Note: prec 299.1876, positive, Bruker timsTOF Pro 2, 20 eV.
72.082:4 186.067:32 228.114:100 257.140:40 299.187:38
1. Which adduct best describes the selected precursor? [M+H]+
2. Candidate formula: C17H22N4O
3. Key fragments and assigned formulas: 257.140 C14H17N4O+, 228.114 C13H14N3O+, 186.067 C10H8N3O+, 72.082 C4H10N+
4. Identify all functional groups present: urea, benzene ring, pyrrolidine, pyrazole
5. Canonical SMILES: CC(C)n1nc(-c2ccccc2)cc1NC(=O)N1CCCC1
6. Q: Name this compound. N-[3-phenyl-1-(propan-2-yl)-1H-pyrazol-5-yl]pyrrolidine-1-carboxamide
